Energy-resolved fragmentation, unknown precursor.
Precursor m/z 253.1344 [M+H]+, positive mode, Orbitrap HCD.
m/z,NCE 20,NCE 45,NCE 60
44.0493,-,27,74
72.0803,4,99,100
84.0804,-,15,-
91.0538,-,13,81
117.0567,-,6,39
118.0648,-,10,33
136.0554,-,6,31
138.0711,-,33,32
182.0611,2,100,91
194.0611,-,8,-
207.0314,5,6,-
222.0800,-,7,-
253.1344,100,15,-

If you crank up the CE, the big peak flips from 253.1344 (C13H18FN2O2+) to 72.0803 (C4H10N+).
1. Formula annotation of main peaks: 182.0611 C9H9FNO2+, 138.0711 C8H9FN+, 136.0554 C8H7FN+, 118.0648 C8H8N+, 117.0567 C8H7N+, 84.0804 C5H10N+, 72.0803 C4H10N+, 44.0493 C2H6N+
2. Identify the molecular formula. C13H17FN2O2
3. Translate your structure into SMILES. CCN1CCN(c2ccc(C(=O)O)cc2F)CC1
